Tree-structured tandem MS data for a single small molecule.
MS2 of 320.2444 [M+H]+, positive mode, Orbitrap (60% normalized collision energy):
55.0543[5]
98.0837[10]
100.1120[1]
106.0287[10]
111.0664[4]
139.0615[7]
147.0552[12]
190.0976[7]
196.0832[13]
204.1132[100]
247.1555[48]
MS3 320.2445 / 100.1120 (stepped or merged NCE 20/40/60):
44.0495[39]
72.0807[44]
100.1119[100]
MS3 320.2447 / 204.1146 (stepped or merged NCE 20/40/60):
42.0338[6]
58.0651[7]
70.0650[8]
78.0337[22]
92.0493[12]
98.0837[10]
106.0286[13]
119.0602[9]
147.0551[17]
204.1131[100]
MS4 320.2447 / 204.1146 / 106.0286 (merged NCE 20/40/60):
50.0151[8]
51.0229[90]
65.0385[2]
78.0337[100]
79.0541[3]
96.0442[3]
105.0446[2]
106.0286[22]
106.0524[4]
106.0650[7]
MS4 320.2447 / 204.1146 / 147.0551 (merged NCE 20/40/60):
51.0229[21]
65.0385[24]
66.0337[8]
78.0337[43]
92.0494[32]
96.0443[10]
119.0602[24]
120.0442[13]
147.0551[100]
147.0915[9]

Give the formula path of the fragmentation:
C17H30N5O+, minus C11H16N4O gives C6H14N+
C17H30N5O+, minus C6H16N2 gives C11H14N3O+, minus C5H10N2 gives C6H4NO+
C17H30N5O+, minus C6H16N2 gives C11H14N3O+, minus C3H7N gives C8H7N2O+
Formula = C17H29N5O
Smiles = CCN(CC)CCNC(=O)c1ccc(N2CCN(C)CC2)nc1
